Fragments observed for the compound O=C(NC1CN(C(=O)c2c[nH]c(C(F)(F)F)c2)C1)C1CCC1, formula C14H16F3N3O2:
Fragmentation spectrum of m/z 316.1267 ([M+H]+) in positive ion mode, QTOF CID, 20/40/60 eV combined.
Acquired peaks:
162.017 (1.00)
316.128 (0.83)
142.011 (0.70)
235.070 (0.57)
155.119 (0.19)
156.103 (0.16)
114.015 (0.10)
138.092 (0.09)
234.085 (0.08)
136.037 (0.06)
179.044 (0.05)
128.071 (0.05)
